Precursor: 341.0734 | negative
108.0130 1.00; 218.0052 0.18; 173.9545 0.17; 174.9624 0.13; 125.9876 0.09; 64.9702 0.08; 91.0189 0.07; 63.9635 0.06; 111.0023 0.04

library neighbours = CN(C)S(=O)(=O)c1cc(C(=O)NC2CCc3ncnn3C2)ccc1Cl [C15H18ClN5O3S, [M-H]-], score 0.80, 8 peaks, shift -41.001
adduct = [M-H]-
neutral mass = 342.0805
formula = C15H19ClN2O3S
smiles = CN(C)S(=O)(=O)c1cc(C(=O)NC2(C)CC=CC2)ccc1Cl
instrument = Bruker timsTOF Pro 2
collision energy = 40 eV
ccs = 178.7
